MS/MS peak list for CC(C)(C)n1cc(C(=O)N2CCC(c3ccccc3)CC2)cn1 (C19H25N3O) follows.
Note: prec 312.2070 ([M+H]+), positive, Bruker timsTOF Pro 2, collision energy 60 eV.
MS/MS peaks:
84.081  4% [C5H10N+]
91.055  11% [C7H7+]
95.024  100% [C4H3N2O+]
105.070  3% [C8H9+]
115.055  3% [C9H7+]
117.070  5% [C9H9+]
162.128  9% [C11H16N+]
CCS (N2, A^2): 185.6
